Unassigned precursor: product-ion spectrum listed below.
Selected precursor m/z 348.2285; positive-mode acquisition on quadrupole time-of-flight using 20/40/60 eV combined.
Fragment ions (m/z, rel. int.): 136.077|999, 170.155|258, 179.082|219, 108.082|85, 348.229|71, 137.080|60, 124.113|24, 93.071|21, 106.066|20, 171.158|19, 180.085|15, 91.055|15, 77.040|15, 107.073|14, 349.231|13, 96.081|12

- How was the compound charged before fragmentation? [M+H]+
- Which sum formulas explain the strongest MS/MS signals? 179.082 C9H11N2O2+; 170.155 C10H20NO+; 136.077 C8H10NO+; 108.082 C7H10N+
- Molecular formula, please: C19H29N3O3
- Anyone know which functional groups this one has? urea; pyridine
- In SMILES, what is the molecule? C(NC(=O)N(C)C1CC(OCC)C12CCC2)c1ccc(C)n(C)c1=O
